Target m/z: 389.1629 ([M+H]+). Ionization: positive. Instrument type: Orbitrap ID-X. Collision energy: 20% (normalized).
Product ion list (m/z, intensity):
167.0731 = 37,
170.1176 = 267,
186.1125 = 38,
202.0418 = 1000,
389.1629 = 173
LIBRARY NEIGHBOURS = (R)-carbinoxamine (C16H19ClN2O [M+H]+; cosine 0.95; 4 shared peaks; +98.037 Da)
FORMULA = C21H25ClN2O3
FRAGMENTS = 202.0418 C12H9ClN+; 186.1125 C9H16NO3+; 170.1176 C9H16NO2+; 167.0731 C12H9N+
GROUPS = carboxylic acid, tertiary amine, benzene ring, pyridine, piperidine, aryl chloride
SMILES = O=C(O)CCCN1CCC(OC(c2ccc(Cl)cc2)c2ccccn2)CC1
NAME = Bepotastine
